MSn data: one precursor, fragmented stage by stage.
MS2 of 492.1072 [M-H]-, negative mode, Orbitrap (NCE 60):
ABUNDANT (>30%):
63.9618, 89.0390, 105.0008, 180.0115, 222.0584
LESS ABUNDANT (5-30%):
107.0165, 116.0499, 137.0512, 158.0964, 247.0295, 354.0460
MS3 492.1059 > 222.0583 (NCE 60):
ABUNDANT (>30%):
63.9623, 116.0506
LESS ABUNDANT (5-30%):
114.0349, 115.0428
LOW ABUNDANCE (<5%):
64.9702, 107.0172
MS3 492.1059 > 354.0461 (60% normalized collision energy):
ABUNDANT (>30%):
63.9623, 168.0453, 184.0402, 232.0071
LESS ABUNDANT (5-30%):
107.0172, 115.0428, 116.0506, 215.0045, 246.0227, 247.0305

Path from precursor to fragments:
C22H23FN3O5S2- -(C11H11FN2O3S)-> C11H12NO2S-
C22H23FN3O5S2- -(C7H7FN2)-> C15H16NO5S2-
Question: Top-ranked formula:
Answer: C22H24FN3O5S2
Question: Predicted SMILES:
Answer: CCCS(=O)(=O)c1c(S(=O)(=O)CCC)c2ccccn2c1C(=O)NN=Cc1cccc(F)c1
